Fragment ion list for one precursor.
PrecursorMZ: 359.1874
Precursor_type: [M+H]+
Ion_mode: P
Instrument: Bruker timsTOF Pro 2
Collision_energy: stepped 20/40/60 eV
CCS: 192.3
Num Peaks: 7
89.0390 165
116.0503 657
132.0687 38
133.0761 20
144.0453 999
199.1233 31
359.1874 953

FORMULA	C22H22N4O
GROUPS	amide; nitrile; benzene ring; piperidine; imidazole
SMILES	c1cccc2[nH]c(CC3CCN(C(=O)c4ccc(C#N)cc4C)CC3)nc12
